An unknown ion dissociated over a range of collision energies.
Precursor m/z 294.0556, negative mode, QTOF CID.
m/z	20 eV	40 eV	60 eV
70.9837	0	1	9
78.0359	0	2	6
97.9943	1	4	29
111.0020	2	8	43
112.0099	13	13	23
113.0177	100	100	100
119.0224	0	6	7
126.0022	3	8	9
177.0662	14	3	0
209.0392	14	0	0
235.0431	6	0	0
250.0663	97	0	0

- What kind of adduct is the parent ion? [M-H]-
- Give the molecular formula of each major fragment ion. 250.0663 C11H12N3O2S-, 113.0177 C4H5N2S-, 112.0099 C4H4N2S-, 111.0020 C4H3N2S-
- What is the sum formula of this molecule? C12H13N3O4S
- What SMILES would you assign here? CCc1noc(C)c1C(=O)NCc1nc(C(=O)O)cs1
